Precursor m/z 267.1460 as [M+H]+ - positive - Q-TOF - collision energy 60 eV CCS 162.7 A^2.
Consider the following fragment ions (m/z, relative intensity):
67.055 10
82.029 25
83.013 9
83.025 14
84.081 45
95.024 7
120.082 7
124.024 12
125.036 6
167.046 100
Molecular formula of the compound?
C12H18N4O3
Which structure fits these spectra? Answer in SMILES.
COc1ncnc(OC)c1C(=O)NC1CCNCC1
